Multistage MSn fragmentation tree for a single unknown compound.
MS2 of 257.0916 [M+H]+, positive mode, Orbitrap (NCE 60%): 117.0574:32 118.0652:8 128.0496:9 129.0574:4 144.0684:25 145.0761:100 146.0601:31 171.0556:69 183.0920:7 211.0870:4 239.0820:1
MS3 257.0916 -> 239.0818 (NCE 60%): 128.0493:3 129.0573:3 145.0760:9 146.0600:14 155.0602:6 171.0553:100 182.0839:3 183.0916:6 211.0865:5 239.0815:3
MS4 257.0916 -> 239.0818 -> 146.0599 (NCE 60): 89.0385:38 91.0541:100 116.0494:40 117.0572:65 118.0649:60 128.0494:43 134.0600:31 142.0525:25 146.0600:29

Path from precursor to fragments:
C14H13N2O3+ -(H2O)-> C14H11N2O2+
Formula: C14H12N2O3
Smiles: O=C(O)C1CC1C(=O)Nc1ccc2ncccc2c1
